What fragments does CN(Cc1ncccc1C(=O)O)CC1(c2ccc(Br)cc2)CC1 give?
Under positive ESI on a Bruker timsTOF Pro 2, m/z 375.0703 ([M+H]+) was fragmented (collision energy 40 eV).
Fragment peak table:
peak_mz: [80.0502, 92.0503, 102.0474, 108.0452, 115.0548, 123.0919, 124.0399, 128.0619, 129.0706, 130.0785, 136.0400, 149.0717, 167.0821, 168.9653, 180.9652, 208.9967]
RelativeIntensity: [4, 4, 10, 3, 10, 4, 19, 3, 35, 97, 28, 6, 17, 5, 100, 7]
